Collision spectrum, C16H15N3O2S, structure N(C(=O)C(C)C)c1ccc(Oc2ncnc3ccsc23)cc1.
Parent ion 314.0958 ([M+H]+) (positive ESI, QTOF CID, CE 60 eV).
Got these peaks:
strong (>30%): 98.0068 126.0016
medium (5-30%): 70.9960 92.0502 [C6H6N+] 118.0655 [C8H8N+] 119.0645 136.0097 [C6H4N2S+] 153.0128 [C6H5N2OS+]
CCS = 182.9
